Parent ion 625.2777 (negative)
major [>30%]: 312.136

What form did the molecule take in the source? [2M-H]-
What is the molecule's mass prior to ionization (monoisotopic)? 313.1426
What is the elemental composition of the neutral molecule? C17H19N3O3
Deduce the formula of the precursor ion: C34H37N6O6-
Exercise: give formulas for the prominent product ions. 312.136 C17H18N3O3-
Instrument: Bruker timsTOF Pro 2
Collision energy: 20 eV
Collision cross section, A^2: 242.4
